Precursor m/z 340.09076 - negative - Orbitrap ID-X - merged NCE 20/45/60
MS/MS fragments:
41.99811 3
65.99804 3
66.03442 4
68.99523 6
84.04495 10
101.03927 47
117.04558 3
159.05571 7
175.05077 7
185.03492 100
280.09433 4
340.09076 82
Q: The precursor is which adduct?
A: [M-H]-
Q: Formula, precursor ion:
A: C15H13F3N3O3-
Q: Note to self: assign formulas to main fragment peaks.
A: 185.03492 C10H5N2O2-; 159.05571 C9H7N2O-; 117.04558 C7H5N2-; 84.04495 C4H6NO-; 68.99523 CF3-; 66.03442 C4H4N-
Q: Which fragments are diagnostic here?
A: 41.99811 = cyanate
Q: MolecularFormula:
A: C15H14F3N3O3
Q: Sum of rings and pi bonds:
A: 9
Q: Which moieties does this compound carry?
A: amide, benzene ring, morpholine, trifluoromethyl
Q: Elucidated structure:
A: O=C(Cc1n[nH]c(=O)c2ccccc12)N1CCOC(C(F)(F)F)C1
